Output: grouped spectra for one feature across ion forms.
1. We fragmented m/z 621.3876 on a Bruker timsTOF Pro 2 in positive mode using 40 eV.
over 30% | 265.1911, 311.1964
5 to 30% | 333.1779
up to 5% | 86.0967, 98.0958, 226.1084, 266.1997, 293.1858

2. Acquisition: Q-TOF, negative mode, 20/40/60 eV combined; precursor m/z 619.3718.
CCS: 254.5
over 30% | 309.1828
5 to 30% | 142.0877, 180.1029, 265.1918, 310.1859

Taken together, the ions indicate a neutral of 310.1902 from 621.3876 as [2M+H]+, 310.1895 from 619.3718 as [2M-H]-.
Formula	C16H26N2O4
Fragments	from the [2M-H]- precursor, 309.1828 C16H25N2O4-; 265.1918 C15H25N2O2-; 180.1029 C10H14NO2-; 142.0877 C7H12NO2-
Smiles	CC(C)CN1CC(C(=O)NC2(C(=O)O)CCCCC2)CC1=O
